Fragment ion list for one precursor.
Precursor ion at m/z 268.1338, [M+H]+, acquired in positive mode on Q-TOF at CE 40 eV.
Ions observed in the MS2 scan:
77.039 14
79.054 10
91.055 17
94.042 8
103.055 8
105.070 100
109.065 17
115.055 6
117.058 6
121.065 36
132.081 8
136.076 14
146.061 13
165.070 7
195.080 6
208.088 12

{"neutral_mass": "267.1259", "fragments": "121.065 C8H9O+; 109.065 C7H9O+; 105.070 C8H9+; 91.055 C7H7+; 77.039 C6H5+", "diagnostic_ions": "91.055 = benzyl/tropylium; 77.039 = phenyl", "formula": "C17H17NO2", "groups": "amide; methoxy; benzene ring", "smiles": "c1cc(CNC(=O)C2Cc3ccccc32)cc(OC)c1"}
